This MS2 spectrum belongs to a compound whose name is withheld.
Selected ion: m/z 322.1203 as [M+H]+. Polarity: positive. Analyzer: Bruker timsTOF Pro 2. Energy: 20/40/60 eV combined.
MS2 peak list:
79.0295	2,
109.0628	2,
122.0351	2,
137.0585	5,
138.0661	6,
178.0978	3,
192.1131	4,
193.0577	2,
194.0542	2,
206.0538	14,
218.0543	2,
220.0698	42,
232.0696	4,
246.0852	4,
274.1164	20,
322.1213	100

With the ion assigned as [M+H]+, the free molecule has mass 322.1203 - 1.0073 = 321.1130.
Formula: C13H18F3N3OS, +2.4 ppm, RDBE 5 (one of 51 candidates at 10 ppm).
Peak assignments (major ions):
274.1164 C12H15F3N3O+, loss of methanethiol (CH4S)
246.0852 C10H11F3N3O+, loss of C3H8S
232.0696 C9H9F3N3O+, loss of C4H10S
220.0698 C8H9F3N3O+, loss of C5H10S
206.0538 C7H7F3N3O+, loss of C6H12S
192.1131 C10H14N3O+, loss of C3H5F3S
138.0661 C6H8N3O+, loss of C7H11F3S
Substructures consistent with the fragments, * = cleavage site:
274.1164 *CC1CCCN(c2ccc(OCC(F)(F)F)nn2)C1
246.0852 *CCCN(C*)c1ccc(OCC(F)(F)F)nn1
Spectrum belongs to 3-{3-[(methylsulfanyl)methyl]piperidin-1-yl}-6-(2,2,2-trifluoroethoxy)pyridazine (C13H18F3N3OS); structure given as CSCC1CCCN(c2ccc(OCC(F)(F)F)nn2)C1.
